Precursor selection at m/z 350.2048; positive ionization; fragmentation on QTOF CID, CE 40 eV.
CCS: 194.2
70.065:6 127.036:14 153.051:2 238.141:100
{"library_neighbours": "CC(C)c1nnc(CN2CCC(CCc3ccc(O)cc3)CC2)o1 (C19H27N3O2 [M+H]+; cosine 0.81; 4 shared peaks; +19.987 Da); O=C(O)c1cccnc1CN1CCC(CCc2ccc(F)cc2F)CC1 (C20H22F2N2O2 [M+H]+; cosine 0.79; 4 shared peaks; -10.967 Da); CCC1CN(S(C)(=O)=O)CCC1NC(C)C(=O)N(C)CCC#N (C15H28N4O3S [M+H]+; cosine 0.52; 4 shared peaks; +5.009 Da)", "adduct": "[M+H]+", "candidate_formulas": "C14H23N9O2 (+0.2 ppm), C11H27ClF3N7 (+1.9 ppm), C19H25F2N3O (+2.7 ppm); 26 CHNOPSFCl formulas within 10 ppm", "formula": "C19H25F2N3O", "rdbe": "8", "groups": "tertiary amine, benzene ring, piperidine, aryl fluoride", "smiles": "c1(CCC2CCN(Cc3nnc(C(C)C)o3)CC2)ccc(F)cc1F"}
